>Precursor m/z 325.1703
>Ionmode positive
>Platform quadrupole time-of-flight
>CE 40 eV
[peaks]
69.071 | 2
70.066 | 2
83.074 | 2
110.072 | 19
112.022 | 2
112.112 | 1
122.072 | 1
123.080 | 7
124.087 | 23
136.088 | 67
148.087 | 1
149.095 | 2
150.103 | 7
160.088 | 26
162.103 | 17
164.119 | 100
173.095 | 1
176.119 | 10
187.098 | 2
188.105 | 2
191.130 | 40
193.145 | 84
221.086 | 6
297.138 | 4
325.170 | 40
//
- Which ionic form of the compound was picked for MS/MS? [M+H]+
- MolecularFormula: C15H24N4O2S
- Can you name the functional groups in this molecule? sulfonamide, piperidine
- Give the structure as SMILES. O=S(=O)(CC1CCC1)N1CCCC(c2nnc3n2CCC3)C1
